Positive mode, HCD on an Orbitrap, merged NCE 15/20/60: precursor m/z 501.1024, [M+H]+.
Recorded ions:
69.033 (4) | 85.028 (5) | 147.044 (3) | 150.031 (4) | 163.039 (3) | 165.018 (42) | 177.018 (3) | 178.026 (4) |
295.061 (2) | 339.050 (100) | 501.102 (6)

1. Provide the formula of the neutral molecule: C24H20O12
2. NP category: Shikimates and Phenylpropanoids > Coumarins
3. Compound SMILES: O=c1ccc2ccc(Oc3cc4cc(O)c(OC5OC(CO)C(O)C(O)C5O)cc4oc3=O)cc2o1
4. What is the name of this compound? demethyldaphnoretin-7-O-glucoside
